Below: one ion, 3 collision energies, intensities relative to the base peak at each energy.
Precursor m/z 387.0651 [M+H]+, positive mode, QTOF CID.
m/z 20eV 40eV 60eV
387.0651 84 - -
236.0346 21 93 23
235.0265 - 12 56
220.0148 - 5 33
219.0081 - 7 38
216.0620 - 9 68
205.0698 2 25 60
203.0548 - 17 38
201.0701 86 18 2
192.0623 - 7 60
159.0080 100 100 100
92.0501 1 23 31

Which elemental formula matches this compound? C16H16F2N2O3S2. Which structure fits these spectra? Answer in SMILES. CN(C)S(=O)(=O)c1cccc(NC(=O)CSc2ccc(F)cc2F)c1. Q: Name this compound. 2-[(2,4-difluorophenyl)sulfanyl]-N-[3-(dimethylsulfamoyl)phenyl]acetamide.
